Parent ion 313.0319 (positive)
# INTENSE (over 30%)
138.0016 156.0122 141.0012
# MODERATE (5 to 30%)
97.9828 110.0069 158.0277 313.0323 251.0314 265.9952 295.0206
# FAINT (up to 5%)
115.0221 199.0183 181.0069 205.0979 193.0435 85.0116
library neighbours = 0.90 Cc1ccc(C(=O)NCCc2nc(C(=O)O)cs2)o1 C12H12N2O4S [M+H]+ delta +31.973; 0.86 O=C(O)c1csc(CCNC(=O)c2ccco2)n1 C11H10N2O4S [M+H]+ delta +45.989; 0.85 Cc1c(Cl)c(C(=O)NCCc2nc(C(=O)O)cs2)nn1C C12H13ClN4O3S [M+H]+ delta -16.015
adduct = [M+H]+
neutral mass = 312.0238
candidate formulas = C20H8O2S (+0.4 ppm), C7H15F2O7PS (+0.7 ppm), C12H12N2O4S2 (+2.5 ppm), C11H17ClO4S2 (-3.4 ppm), C9H8N6O5S (-9.8 ppm); 91 CHNOPSFCl formulas within 10 ppm
formula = C12H12N2O4S2
precursor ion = C12H13N2O4S2+
fragments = 265.9952 C11H8NO3S2+; 251.0314 C11H11N2OS2+; 158.0277 C6H8NO2S+; 156.0122 C6H6NO2S+; 141.0012 C6H5O2S+; 138.0016 C6H4NOS+; 110.0069 C5H4NS+; 97.9828 C4H2OS+
name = 2-{2-[(4-methoxythiophen-2-yl)formamido]ethyl}-1,3-thiazole-4-carboxylic acid
smiles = COc1csc(C(=O)NCCc2nc(C(=O)O)cs2)c1
instrument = Bruker timsTOF Pro 2
collision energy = 20/40/60 eV combined
ccs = 168.9
